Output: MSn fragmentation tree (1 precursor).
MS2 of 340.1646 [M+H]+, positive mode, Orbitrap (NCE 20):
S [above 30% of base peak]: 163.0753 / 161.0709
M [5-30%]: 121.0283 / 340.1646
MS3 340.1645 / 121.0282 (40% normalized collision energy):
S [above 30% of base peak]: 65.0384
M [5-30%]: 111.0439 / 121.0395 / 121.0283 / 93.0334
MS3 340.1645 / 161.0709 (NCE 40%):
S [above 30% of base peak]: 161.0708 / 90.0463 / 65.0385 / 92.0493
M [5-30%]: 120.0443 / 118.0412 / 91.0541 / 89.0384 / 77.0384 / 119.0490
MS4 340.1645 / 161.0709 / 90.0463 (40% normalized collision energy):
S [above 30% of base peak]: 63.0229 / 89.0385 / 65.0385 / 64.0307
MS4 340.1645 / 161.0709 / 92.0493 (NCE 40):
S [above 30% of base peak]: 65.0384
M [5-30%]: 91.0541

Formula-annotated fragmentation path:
C19H22N3O3+, minus C12H17N3O gives C7H5O2+
C19H22N3O3+, minus C10H13NO2 gives C9H9N2O+, minus C2H3N2O gives C7H6+
C19H22N3O3+, minus C10H13NO2 gives C9H9N2O+, minus C3H3NO gives C6H6N+
formula	C19H21N3O3
smiles	CC(C)Oc1ccc(C(=O)NCc2cc(-c3ccco3)n(C)n2)cc1
